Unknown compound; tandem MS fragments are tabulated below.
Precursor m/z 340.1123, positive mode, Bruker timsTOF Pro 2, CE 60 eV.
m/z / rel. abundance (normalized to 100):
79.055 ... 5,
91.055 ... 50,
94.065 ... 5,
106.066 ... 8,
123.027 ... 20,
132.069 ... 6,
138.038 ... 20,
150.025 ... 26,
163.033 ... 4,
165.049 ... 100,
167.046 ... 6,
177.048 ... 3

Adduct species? [M+H]+
Molecular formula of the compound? C18H17N3O2S
Moieties: amide, benzene ring, thiazole
Connectivity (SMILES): Cc1cccc2sc(NC(=O)CNC(=O)Cc3ccccc3)nc12
